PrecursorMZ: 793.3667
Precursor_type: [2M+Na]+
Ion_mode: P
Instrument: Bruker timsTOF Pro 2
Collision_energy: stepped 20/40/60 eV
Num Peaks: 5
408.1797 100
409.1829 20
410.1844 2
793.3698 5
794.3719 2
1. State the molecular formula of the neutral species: C22H27NO5
